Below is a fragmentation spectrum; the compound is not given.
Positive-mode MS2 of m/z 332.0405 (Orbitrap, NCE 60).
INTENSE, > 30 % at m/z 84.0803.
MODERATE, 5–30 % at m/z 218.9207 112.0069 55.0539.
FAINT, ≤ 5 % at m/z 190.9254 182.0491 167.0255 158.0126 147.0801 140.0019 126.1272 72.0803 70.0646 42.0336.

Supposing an [M+H]+ ion, M works out to 332.0405 - 1.0073 = 331.0332 Da.
The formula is C14H19BrClNO (-1.9 ppm, RDBE 5).
Given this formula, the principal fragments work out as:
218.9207 C7H5BrClO+, loss of C7H15N
167.0255 C9H8ClO+, loss of C5H12BrN
112.0069 C6H5Cl+, loss of C8H15BrNO
84.0803 C5H10N+, loss of C9H10BrClO
55.0539 C4H7+, loss of C10H13BrClNO
Which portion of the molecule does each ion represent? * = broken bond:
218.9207 *COc1ccc(Br)cc1Cl
167.0255 *CCCOc1ccc(*)cc1Cl
112.0069 *c1ccc(*)c(Cl)c1
84.0803 *CN1CCCC1
Everything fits Clc1cc(Br)ccc1OCCCCN1CCCC1, a C14H19BrClNO molecule.
